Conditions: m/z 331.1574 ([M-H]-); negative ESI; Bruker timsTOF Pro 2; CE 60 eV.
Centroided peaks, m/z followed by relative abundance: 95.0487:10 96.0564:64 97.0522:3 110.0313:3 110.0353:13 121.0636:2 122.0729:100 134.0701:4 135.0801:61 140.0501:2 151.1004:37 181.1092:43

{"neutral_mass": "332.1649", "precursor_ion": "C17H20FN4O2-", "formula": "C17H21FN4O2", "rdbe": "9", "smiles": "Cc1ccc(F)c(CC(=O)NCC2CCOC2c2nnc(C)[nH]2)c1"}
